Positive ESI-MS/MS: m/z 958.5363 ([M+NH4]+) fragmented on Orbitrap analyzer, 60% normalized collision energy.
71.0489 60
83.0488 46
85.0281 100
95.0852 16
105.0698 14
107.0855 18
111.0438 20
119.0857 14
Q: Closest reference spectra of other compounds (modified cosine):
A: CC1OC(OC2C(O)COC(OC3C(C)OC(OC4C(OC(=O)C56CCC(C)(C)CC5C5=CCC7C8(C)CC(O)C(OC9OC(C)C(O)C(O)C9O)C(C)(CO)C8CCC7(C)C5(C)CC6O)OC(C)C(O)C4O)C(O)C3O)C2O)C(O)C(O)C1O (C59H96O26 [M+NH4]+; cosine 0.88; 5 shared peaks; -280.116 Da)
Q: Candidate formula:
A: C48H76O18
Q: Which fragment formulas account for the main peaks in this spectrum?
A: 119.0857 C9H11+; 111.0438 C6H7O2+; 107.0855 C8H11+; 105.0698 C8H9+; 85.0281 C4H5O2+; 83.0488 C5H7O+; 71.0489 C4H7O+
Q: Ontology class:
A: Prenol lipids / Terpene glycosides
Q: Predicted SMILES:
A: CC1CCC2(C(=O)O)CCC3(C(=O)O)C(=CCC4C5(C)CCC(OC6OC(CO)C(O)C(OC7OC(C)C(OC8OC(C)C(O)C(O)C8O)C(O)C7O)C6O)C(C)(C)C5CCC43C)C2C1C
